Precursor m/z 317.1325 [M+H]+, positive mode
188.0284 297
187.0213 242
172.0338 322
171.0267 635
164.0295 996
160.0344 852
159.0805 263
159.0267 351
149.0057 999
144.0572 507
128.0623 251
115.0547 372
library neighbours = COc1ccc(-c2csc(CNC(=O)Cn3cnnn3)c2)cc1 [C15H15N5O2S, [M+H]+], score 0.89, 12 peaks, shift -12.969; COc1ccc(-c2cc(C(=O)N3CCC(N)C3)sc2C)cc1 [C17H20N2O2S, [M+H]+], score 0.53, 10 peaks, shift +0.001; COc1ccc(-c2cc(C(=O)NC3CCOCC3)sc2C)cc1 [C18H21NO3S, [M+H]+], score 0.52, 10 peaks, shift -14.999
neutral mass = 316.1245
formula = C17H20N2O2S
precursor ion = C17H21N2O2S+
smiles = C1(C(=O)NCc2cc(-c3ccc(OC)cc3)cs2)CCCN1
instrument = Bruker timsTOF Pro 2
collision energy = 60 eV
ccs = 216.6
